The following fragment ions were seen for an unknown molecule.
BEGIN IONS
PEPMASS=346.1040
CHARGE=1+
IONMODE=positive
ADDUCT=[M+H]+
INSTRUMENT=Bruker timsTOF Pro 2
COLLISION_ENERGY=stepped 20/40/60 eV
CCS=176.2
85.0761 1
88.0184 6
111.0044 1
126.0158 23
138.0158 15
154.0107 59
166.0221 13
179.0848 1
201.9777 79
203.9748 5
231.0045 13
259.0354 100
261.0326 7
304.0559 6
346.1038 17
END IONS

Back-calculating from [M+H]+, 346.1040 - 1.0073 yields a neutral mass of 345.0967 Da.
Considering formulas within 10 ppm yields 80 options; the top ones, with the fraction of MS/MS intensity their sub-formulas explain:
C9H21ClN5O5P -0.5 ppm, 94%
C17H19N3OS2 -0.7 ppm, 96%
C14H17F2N3O3S +2.5 ppm, 96%
C11H16ClN7O4 +4.3 ppm, 96%
Coverage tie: C14H17F2N3O3S and C17H19N3OS2. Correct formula C14H17F2N3O3S, mass error +2.5 ppm, RDBE 7.
With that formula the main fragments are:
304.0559 C11H12F2N3O3S+, loss of propene (C3H6)
259.0354 C10H9F2N2O2S+, loss of C4H9NO
231.0045 C8H5F2N2O2S+, loss of C6H13NO
201.9777 C7H2F2NO2S+, loss of C7H16N2O
138.0158 C7H2F2N+, loss of C7H16N2O3S
These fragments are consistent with 2-(N-ethyl-4-cyano-2,6-difluorobenzenesulfonamido)-N-(propan-2-yl)acetamide, C14H17F2N3O3S (CCN(CC(=O)NC(C)C)S(=O)(=O)c1c(F)cc(C#N)cc1F).
